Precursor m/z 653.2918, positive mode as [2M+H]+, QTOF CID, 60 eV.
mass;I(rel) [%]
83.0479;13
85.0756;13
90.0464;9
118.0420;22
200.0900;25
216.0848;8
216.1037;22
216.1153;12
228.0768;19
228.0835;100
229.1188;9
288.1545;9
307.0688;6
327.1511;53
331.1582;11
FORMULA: C19H19FN2O2
GROUPS: amide, benzene ring, aryl fluoride
SMILES: c1cc(CNC(=O)C2CC2C)ccc1C(=O)Nc1ccc(F)cc1
